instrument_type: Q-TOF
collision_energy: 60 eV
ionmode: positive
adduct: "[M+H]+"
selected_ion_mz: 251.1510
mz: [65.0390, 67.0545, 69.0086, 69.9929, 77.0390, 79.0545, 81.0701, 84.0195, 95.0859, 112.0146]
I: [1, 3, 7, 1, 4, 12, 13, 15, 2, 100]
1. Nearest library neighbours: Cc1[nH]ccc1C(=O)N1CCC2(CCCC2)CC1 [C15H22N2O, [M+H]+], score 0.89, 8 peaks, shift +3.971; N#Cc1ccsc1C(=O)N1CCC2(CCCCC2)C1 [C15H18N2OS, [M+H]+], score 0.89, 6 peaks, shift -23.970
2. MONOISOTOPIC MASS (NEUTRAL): 250.1430
3. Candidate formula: C12H18N4O2
4. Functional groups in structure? amide; pyrrolidine
5. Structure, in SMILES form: O=C(c1nc(=O)[nH][nH]1)N1CCC2(CCCCC2)C1
6. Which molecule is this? 5-{2-azaspiro[4.5]decane-2-carbonyl}-2,3-dihydro-1H-1,2,4-triazol-3-one
